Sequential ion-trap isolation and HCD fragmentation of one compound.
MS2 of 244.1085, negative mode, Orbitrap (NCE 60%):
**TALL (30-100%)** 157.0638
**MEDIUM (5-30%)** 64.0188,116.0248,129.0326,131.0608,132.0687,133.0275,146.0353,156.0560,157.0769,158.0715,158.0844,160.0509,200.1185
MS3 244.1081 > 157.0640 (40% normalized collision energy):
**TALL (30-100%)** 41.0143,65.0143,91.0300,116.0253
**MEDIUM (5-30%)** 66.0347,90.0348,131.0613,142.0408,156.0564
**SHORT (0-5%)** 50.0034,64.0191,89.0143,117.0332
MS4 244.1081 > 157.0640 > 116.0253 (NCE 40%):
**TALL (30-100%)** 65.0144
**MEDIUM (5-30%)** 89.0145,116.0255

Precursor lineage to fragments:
C13H14N3O2- -(C4H7O2)-> C9H7N3- -(C3H5)-> C6H2N3-
Precursor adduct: [M-H]-. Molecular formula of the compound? C13H15N3O2. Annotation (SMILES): CC(C)n1ncc2c(C(=O)O)cc(C3CC3)nc21.
